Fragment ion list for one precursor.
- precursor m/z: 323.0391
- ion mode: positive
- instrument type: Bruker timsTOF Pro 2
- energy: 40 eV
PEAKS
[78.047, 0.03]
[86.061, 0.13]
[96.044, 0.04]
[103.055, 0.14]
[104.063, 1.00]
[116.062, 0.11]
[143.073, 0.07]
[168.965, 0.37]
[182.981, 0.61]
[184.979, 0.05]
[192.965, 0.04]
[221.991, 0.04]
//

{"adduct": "[M+H]+", "formula": "C14H15BrN2O2", "smiles": "c1noc(CC)c1NC(=O)CCc1ccccc1Br"}
